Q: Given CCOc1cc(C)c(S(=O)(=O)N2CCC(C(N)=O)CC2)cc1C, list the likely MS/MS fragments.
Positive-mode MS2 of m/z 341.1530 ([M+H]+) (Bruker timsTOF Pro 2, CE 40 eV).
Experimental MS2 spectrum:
Intense (>30%) at m/z 121.0651 [C8H9O+].
Moderate (5-30%) at m/z 77.0395 [C6H5+], 91.0548 [C7H7+], 93.0707 [C7H9+], 137.0604, 149.0969 [C10H13O+], 165.0913, 213.0587 [C10H13O3S+].
Faint (<5%) at m/z 103.0547 [C8H7+], 111.0921 [C6H11N2+], 163.0539.
